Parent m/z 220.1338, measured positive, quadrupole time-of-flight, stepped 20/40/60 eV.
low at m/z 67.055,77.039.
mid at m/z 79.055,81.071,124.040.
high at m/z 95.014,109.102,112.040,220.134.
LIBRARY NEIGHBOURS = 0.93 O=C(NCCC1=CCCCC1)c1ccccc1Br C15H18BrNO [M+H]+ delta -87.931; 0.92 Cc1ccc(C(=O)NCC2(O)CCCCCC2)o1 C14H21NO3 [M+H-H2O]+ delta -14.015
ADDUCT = [M+H-CH3OH]+
CANDIDATE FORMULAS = C14H21NO3 (+2.4 ppm), C9H22ClN5O (+5.8 ppm), C12H18FN5 (-7.5 ppm), C7H18FN7O2 (+8.5 ppm); 8 CHNOPSFCl formulas within 10 ppm
FORMULA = C14H21NO3
FRAGMENTS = 112.040 C5H6NO2+; 109.102 C8H13+; 95.014 C5H3O2+
RDBE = 5
SMILES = COC1(CNC(=O)c2ccco2)CCC(C)CC1
NAME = N-[(1-methoxy-4-methylcyclohexyl)methyl]furan-2-carboxamide
